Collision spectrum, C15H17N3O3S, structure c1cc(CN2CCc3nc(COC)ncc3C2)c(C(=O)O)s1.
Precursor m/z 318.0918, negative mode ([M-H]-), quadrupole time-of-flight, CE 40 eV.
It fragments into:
strong (30-100%): m/z 149.072 [C8H9N2O-]
medium (5-30%): m/z 123.055 [C6H7N2O-], 176.084 [C9H10N3O-]
weak (0-5%): m/z 240.113
